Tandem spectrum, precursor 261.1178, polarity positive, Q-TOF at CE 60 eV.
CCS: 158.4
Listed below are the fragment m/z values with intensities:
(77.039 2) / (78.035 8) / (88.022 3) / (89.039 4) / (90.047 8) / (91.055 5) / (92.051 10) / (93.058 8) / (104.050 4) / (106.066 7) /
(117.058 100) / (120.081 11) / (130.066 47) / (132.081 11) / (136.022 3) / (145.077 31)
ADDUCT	[M+H]+
NEUTRAL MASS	260.1096
PRECURSOR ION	C13H17N4S+
FRAGMENTS	145.077 C9H9N2+, 132.081 C9H10N+, 130.066 C9H8N+, 120.081 C8H10N+, 117.058 C8H7N+
FORMULA	C13H16N4S
RDBE	8
GROUPS	pyridine, pyrrolidine
SMILES	CCc1nsc(N2CCC(c3ccccn3)C2)n1
